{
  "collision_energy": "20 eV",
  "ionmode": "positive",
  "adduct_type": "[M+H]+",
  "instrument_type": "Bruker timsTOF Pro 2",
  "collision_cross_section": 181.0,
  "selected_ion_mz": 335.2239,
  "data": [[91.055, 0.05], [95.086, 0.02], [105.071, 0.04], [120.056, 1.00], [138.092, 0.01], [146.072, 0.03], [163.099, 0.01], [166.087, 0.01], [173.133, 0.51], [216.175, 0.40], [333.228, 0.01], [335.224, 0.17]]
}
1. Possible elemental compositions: C21H26N4 (+2.6 ppm), C13H27F5N4 (+3.1 ppm), C17H34O4S (-3.5 ppm), C11H24F2N10 (+3.8 ppm), C20H30O4 (+6.6 ppm); 20 CHNOPSFCl formulas within 10 ppm
2. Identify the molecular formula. C21H26N4
3. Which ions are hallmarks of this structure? 91.055 = benzyl/tropylium
4. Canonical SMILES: CC(NC(c1ccccc1)C1CCCCC1)c1nnc2ccccn12
